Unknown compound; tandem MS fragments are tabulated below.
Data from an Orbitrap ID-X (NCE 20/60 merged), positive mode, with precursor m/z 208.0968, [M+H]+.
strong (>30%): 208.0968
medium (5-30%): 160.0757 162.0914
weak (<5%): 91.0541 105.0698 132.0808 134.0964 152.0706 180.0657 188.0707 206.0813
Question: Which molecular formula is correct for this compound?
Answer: C11H13NO3
Question: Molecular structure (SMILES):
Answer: Cn1cc(C(=O)O)c2c(c1=O)CCCC2
Question: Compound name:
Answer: 2-methyl-1-oxo-1,2,5,6,7,8-hexahydroisoquinoline-4-carboxylic acid
